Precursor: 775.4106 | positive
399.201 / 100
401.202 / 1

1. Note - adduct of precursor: [2M+Na]+
2. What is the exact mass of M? 376.2111
3. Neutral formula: C19H28N4O4
4. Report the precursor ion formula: C38H56N8NaO8+
5. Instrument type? Bruker timsTOF Pro 2
6. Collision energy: 40 eV
7. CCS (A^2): 272.2
